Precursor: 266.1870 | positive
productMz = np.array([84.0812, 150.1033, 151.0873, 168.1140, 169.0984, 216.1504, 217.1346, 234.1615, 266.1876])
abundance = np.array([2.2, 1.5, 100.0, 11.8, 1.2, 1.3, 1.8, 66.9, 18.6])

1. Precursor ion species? [M+H]+
2. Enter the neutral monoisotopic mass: 265.1790
3. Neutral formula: C14H23N3O2
4. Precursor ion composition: C14H24N3O2+
5. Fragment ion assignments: 234.1615 C13H20N3O+, 168.1140 C8H14N3O+, 151.0873 C8H11N2O+
6. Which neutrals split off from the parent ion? CH4O (methanol) to 234.1615
7. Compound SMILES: COCC1CCC1NC(=O)c1cc(C(C)(C)C)n[nH]1
8. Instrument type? Bruker timsTOF Pro 2
9. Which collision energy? 20 eV
10. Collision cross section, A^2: 165.9
